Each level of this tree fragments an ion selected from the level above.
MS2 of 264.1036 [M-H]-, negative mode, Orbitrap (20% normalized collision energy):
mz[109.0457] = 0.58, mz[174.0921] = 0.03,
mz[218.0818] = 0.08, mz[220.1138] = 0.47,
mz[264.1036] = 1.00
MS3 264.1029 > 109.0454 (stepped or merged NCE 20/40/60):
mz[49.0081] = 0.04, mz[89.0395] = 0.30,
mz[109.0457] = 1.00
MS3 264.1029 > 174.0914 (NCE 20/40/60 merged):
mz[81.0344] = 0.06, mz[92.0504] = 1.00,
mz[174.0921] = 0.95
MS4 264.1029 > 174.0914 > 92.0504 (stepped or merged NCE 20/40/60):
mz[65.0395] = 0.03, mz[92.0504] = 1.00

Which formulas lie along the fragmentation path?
C14H15FNO3- -(C7H9NO3)-> C7H6F-
C14H15FNO3- -(C3H3FO2)-> C11H12NO- -(C5H6O)-> C6H6N-
What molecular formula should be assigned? C14H16FNO3. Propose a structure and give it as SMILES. C(=O)(c1ccc(C)cc1F)N1CCC(C)(C(=O)O)C1.
